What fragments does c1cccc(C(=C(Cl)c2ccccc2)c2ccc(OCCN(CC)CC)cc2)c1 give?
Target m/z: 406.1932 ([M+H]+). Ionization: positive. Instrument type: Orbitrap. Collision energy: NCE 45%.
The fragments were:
              Mass relative abundance                ion
--------------------------------------------------------
          100.1119                100            C6H14N+
           58.0650                 31             C3H8N+
           72.0806                 30            C4H10N+
           44.0494                 11             C2H6N+
           86.0962                  4            C5H12N+
